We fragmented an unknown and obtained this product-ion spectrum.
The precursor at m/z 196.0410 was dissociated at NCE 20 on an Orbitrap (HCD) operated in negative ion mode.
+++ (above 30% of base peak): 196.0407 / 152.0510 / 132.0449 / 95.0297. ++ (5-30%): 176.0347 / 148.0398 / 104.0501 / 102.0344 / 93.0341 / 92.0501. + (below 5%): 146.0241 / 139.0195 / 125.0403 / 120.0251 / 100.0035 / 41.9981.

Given [M-H]-, one obtains M = 196.0410 + 1.0073 = 197.0483 Da.
Mass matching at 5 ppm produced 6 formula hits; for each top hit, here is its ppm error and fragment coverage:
C4H9ClFN5O +1.6 ppm, 39%
C7H10F3NS -1.7 ppm, 43%
C9H8FNO3 -2.8 ppm, 100%
C12H7NO2 +3.0 ppm, 42%
The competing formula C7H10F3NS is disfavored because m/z 132.0449, explained by C9H8FNO3 as C8H6NO-, is not a subformula ion of it.
Fragment-based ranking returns C9H8FNO3; error = -2.8 ppm, RDBE = 6.
Main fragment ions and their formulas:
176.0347 C9H6NO3-, loss of hydrogen fluoride (FH)
152.0510 C8H7FNO-, loss of carbon dioxide (CO2)
148.0398 C8H6NO2-, loss of CHFO
132.0449 C8H6NO-, loss of CHFO2
104.0501 C7H6N-, loss of C2HFO3
102.0344 C7H4N-, loss of C2H3FO3
100.0035 C3H2NO3-, loss of C6H5F
95.0297 C6H4F-, loss of C3H3NO3
92.0501 C6H6N-, loss of C3HFO3
Likely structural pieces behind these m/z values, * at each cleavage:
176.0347 *c1ccccc1C(=O)NCC(=O)O
152.0510 *CNC(=O)c1ccccc1F
132.0449 *CNC(=O)c1ccccc1*
100.0035 *C(=O)NCC(=O)O
Correct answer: Fc1ccccc1C(=O)NCC(=O)O with formula C9H8FNO3
